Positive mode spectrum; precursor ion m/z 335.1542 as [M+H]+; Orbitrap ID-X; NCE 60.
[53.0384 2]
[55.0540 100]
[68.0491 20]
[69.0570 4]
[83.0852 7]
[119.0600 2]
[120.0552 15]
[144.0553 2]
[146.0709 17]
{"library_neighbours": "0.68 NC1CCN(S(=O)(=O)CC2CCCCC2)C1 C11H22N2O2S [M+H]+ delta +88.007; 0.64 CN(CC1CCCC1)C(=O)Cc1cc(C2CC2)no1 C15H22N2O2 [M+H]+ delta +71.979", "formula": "C16H22N4O2S", "fragments": "146.0709 C8H8N3+; 68.0491 C4H6N+; 55.0540 C4H7+", "smiles": "N#Cc1ccnc(N2CCN(S(=O)(=O)CC3CCCC3)CC2)c1"}
